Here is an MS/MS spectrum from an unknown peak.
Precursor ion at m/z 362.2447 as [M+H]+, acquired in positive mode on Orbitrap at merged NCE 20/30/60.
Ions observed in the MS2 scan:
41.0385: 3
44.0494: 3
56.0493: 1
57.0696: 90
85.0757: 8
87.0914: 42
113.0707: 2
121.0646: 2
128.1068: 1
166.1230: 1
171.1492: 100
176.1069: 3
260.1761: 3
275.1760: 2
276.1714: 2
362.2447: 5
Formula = C20H31N3O3
Smiles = COc1cccc(CCCNC(=O)N2CCN(C(=O)C(C)(C)C)CC2)c1
